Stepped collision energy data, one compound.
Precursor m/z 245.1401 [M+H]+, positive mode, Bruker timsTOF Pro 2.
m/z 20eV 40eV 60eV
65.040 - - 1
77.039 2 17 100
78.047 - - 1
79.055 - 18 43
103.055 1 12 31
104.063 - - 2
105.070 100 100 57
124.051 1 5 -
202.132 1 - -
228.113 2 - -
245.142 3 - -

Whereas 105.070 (C8H9+) is the most intense fragment under gentle conditions, 77.039 (C6H5+) prevails under harsh ones.
1. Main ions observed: 105.070 C8H9+; 103.055 C8H7+; 79.055 C6H7+; 77.039 C6H5+
2. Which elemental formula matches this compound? C13H16N4O
3. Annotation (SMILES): Cc1ccccc1CNC(=O)c1n[nH]c(C)c1N
